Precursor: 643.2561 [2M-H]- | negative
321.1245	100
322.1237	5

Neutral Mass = 322.1317
Formula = C19H18N2O3
Fragments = 321.1245 C19H17N2O3-
Instrument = Bruker timsTOF Pro 2
Collision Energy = 40 eV
Ccs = 238.3
